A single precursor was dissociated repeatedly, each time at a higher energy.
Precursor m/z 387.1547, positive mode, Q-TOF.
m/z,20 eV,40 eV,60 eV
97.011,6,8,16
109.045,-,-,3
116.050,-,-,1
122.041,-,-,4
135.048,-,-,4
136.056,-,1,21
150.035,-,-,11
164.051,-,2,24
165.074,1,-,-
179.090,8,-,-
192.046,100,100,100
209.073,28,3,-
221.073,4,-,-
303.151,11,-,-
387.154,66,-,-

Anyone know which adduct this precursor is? [M+H]+
Assigned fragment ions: 303.151 C17H20FN2O2+, 209.073 C10H10FN2O2+, 192.046 C10H7FNO2+, 164.051 C9H7FNO+, 150.035 C8H5FNO+, 136.056 C8H7FN+, 97.011 C5H5S+
Write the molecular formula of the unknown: C21H23FN2O2S
Putative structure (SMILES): O=C1CCc2cc(C(=O)NCC3(c4cccs4)CCCCC3)c(F)cc2N1
Identified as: 7-fluoro-2-oxo-N-{[1-(thiophen-2-yl)cyclohexyl]methyl}-1,2,3,4-tetrahydroquinoline-6-carboxamide
